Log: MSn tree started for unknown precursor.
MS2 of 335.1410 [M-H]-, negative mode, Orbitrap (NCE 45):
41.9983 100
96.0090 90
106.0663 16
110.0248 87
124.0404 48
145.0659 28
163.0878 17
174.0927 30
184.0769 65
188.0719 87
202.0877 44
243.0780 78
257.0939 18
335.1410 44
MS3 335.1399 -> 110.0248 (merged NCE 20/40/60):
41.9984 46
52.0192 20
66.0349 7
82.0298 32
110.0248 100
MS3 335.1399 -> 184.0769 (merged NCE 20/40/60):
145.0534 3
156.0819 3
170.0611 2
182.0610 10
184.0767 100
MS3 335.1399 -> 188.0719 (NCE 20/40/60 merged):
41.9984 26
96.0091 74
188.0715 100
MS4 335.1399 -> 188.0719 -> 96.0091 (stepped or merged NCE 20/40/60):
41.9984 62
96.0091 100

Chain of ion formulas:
C20H19N2O3- -(C15H15NO)-> C5H4NO2-
C20H19N2O3- -(C8H9NO2)-> C12H10NO-
C20H19N2O3- -(C9H9NO)-> C11H10NO2- -(C7H8)-> C4H2NO2-
1. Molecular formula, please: C20H20N2O3
2. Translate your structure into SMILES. Cc1cccc(NC(=O)CN2C(=O)C3C4C=CC(C5CC45)C3C2=O)c1
